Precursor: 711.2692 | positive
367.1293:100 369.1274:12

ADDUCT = [2M+Na]+
NEUTRAL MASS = 344.1404
FORMULA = C18H21ClN4O
PRECURSOR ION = C36H42Cl2N8NaO2+
RDBE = 10
INSTRUMENT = Bruker timsTOF Pro 2
COLLISION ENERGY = 40 eV
CCS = 286.4
